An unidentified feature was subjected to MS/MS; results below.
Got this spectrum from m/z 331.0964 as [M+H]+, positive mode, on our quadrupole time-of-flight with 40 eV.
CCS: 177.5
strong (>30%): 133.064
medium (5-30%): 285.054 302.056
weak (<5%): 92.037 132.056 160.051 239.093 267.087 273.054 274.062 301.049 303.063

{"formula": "C16H15ClN4O2", "rdbe": "11", "smiles": "CCOc1c(Cl)cccc1NC(=O)c1cnc2[nH]c(C)nc2c1"}
